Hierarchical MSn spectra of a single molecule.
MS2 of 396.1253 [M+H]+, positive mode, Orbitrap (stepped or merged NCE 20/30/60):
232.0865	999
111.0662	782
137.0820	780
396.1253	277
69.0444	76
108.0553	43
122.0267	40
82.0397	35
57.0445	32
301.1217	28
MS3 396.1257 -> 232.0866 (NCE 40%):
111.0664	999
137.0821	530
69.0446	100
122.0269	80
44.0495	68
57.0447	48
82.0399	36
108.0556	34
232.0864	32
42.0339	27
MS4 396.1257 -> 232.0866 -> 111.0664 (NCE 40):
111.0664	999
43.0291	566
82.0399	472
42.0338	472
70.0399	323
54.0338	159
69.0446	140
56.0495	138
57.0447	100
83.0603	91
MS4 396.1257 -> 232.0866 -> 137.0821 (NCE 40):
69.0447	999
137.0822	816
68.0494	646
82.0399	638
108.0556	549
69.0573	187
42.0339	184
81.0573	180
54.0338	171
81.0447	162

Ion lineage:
C17H23ClN5O2S+ -(C10H9Cl)-> C7H14N5O2S+ -(C3H7NO2S)-> C4H7N4+
C17H23ClN5O2S+ -(C10H9Cl)-> C7H14N5O2S+ -(CH5NO2S)-> C6H9N4+
Which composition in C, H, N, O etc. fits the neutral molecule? C17H22ClN5O2S. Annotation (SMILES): CC(NS(C)(=O)=O)c1nnc(N2CC=C(c3cccc(Cl)c3)CC2)n1C.
